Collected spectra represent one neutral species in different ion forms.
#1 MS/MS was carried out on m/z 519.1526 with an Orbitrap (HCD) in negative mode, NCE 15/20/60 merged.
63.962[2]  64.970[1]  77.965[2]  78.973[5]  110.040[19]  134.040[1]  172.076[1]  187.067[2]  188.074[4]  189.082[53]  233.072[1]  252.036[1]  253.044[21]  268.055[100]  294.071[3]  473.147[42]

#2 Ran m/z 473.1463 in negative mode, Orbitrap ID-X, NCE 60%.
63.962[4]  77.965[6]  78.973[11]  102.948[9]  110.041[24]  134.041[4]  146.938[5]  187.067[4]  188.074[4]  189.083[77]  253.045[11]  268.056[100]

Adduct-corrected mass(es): 474.1544 from 519.1526 as [M+HCOO]-; 474.1536 from 473.1463 as [M-H]-.
1. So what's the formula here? C23H24F2N4O3S
2. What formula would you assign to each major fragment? from the [M+HCOO]- precursor, 473.147 C23H23F2N4O3S-; 110.040 C6H5FN-; 78.973 HNO2S-
3. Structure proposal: Cc1nn(-c2ccc(F)cc2)c(C)c1S(=O)(=O)N1CCC(C(=O)Nc2ccccc2F)CC1
4. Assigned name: N-(2-fluorophenyl)-1-{[1-(4-fluorophenyl)-3,5-dimethyl-1H-pyrazol-4-yl]sulfonyl}piperidine-4-carboxamide
